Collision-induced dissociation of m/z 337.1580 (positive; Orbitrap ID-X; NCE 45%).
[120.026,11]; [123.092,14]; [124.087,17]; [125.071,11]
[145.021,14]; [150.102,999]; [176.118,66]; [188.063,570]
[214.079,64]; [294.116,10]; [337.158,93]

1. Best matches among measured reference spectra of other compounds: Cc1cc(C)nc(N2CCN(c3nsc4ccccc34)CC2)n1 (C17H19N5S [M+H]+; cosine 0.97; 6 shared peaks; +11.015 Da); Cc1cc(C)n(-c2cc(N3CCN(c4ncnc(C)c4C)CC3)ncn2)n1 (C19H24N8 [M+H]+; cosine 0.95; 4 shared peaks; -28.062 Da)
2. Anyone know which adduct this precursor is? [M+H]+
3. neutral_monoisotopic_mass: 336.1510
4. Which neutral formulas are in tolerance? C15H18F2N6O (-0.9 ppm), C15H26FO5P (+1.6 ppm), C12H25ClN6OS (+2.4 ppm), C10H18F6N6 (+3.0 ppm), C10H21FN8O2S (+4.5 ppm); 24 CHNOPSFCl formulas within 5 ppm
5. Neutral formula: C15H18F2N6O
6. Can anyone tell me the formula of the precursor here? C15H19F2N6O+
7. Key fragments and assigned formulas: 214.079 C9H10F2N3O+, 188.063 C7H8F2N3O+, 176.118 C10H14N3+, 150.102 C8H12N3+
8. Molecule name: 6-(difluoromethyl)-2-[4-(4,6-dimethylpyrimidin-2-yl)piperazin-1-yl]-3,4-dihydropyrimidin-4-one
9. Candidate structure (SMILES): Cc1cc(C)nc(N2CCN(c3nc(C(F)F)cc(=O)[nH]3)CC2)n1
